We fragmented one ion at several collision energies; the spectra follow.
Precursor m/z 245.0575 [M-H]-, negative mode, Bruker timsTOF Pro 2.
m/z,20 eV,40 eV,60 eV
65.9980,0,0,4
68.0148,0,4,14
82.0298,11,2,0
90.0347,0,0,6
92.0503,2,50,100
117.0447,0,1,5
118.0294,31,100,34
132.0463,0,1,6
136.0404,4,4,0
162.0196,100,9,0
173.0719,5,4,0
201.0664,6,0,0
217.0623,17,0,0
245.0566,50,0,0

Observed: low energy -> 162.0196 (C8H4NO3-) base peak; high energy -> 92.0503 (C6H6N-) base peak.
1. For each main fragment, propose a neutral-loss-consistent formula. 217.0623 C11H9N2O3-; 162.0196 C8H4NO3-; 118.0294 C7H4NO-; 92.0503 C6H6N-; 82.0298 C4H4NO-; 68.0148 C3H2NO-
2. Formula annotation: C12H10N2O4
3. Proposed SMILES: O=C(Cc1ccon1)Nc1ccc(C(=O)O)cc1
